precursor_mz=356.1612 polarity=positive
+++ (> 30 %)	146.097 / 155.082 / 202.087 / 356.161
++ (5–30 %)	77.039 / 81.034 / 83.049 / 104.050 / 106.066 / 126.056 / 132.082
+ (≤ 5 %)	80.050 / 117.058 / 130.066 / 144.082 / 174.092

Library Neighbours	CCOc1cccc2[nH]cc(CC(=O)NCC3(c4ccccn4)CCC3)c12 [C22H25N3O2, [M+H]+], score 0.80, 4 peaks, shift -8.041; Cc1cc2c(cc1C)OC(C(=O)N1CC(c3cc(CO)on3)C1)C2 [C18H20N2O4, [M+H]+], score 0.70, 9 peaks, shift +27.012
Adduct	[M+H]+
Formula	C19H21N3O4
Diagnostic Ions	77.039 = phenyl
Rdbe	11
Smiles	O=C(C1CCCN(c2ccccc2)C1=O)N1CC(c2cc(CO)on2)C1
Instrument	Bruker timsTOF Pro 2
Collision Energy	20/40/60 eV combined
Ccs	187.9
